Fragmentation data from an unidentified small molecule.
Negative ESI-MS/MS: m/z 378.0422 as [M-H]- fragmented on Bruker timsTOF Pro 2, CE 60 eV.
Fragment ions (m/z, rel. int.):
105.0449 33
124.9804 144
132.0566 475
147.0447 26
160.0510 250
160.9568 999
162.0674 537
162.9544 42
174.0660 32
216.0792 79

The [M-H]- assignment implies a neutral mass of 378.0422 + 1.0073 = 379.0495 Da.
Considering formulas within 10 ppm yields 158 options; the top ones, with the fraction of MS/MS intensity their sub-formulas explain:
C12H12ClF2N5O5 -0.1 ppm, 100%
C11H12F2N5O6P +0.4 ppm, 100%
C11H12F3N7OS2 -0.5 ppm, 100%
C17H15Cl2N3O3 +1.1 ppm, 100%
Coverage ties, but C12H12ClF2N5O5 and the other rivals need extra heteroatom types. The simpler C17H15Cl2N3O3 is right (+1.1 ppm; RDBE 11).
Identify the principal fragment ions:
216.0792 C11H10N3O2-, loss of C6H4Cl2O
174.0660 C9H8N3O-, loss of C8H6Cl2O2
162.0674 C8H8N3O-, loss of C9H6Cl2O2
160.9568 C6H3Cl2O-, loss of C11H11N3O2
160.0510 C8H6N3O-, loss of C9H8Cl2O2
132.0566 C7H6N3-, loss of C10H8Cl2O3
124.9804 C6H2ClO-, loss of C11H12ClN3O2
105.0449 C6H5N2-, loss of C11H9Cl2NO3
On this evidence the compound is 4-[2-(2,3-dichlorophenoxy)propanoyl]-8-methyl-1H,2H,3H,4H-pyrido[2,3-b]pyrazin-2-one (C17H15Cl2N3O3), SMILES Cc1ccnc2c1NC(=O)CN2C(=O)C(C)Oc1cccc(Cl)c1Cl.
This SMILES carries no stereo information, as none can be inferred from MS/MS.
